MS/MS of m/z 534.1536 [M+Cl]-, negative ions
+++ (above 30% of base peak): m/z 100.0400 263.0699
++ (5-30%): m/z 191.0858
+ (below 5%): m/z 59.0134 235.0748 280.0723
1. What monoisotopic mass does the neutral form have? 499.1842
2. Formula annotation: C26H29NO9
3. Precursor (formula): C26H29ClNO9-
4. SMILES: COCC1OC(OC2OC(=O)C(C(O)c3ccccc3)=C2c2ccccc2)C(NC(C)=O)C(O)C1O
5. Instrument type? Orbitrap ID-X
6. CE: NCE 30%
